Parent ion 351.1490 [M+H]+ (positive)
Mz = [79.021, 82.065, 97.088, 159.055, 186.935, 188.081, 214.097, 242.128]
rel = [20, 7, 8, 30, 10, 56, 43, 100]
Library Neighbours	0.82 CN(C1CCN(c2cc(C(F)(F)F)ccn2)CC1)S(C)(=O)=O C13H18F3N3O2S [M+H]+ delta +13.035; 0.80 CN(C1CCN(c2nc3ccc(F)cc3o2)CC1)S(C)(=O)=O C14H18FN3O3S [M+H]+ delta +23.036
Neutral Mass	350.1413
Candidate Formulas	C11H25F2N2O6P (-0.3 ppm), C24H18N2O (-0.5 ppm), C16H22N4O3S (+1.3 ppm), C12H21F2N6O2P (-4.1 ppm), C9H16F6N8 (+4.3 ppm); 34 CHNOPSFCl formulas within 5 ppm
Formula	C16H22N4O3S
Precursor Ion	C16H23N4O3S+
Fragments	242.128 C14H16N3O+, 214.097 C12H12N3O+, 188.081 C10H10N3O+, 97.088 C6H11N+, 82.065 C5H8N+
Smiles	CN(C1CCCN(c2nc3ccccc3c(=O)n2C)C1)S(C)(=O)=O
Name	N-methyl-N-[1-(3-methyl-4-oxo-3,4-dihydroquinazolin-2-yl)piperidin-3-yl]methanesulfonamide
Instrument	Orbitrap ID-X
Collision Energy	45% (normalized)
